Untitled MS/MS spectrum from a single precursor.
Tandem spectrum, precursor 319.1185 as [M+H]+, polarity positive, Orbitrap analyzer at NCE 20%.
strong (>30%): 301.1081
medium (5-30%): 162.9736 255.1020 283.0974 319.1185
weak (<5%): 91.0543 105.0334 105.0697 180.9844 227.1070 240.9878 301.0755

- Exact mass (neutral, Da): 318.1103
- State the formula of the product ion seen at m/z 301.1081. C17H17O5+
- Chemical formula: C17H18O6
- Chemical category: Pyrans / Pyranones and derivatives
- Can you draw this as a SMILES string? O=c1cc(CCc2ccccc2)oc2c1C(O)C(O)C(O)C2O
- What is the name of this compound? Agarotetrol
- Source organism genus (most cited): Aquilaria
